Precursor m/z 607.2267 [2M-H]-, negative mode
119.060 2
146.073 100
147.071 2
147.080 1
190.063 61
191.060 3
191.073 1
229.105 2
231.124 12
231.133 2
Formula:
C14H16N4O4
Precursor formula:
C28H31N8O8-
Give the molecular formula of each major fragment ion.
146.073 C8H8N3-
Unsaturation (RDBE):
9
Q: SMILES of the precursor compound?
Cc1cc(C(=O)N2CCOCC2C(=O)O)c2cnn(C)c2n1
Instrument:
Bruker timsTOF Pro 2
Which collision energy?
60 eV
CCS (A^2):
232.2
